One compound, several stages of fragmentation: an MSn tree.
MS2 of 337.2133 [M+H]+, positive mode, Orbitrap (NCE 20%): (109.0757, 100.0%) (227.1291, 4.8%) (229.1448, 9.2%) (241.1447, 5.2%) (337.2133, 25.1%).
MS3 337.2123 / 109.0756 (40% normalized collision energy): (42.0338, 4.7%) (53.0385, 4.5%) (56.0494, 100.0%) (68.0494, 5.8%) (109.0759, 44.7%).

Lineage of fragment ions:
C19H25N6+, minus C13H16N4 gives C6H9N2+
{"formula": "C19H24N6", "smiles": "Cc1c(CN2CCC(c3nncn3-c3ccccc3)CC2)cnn1C"}
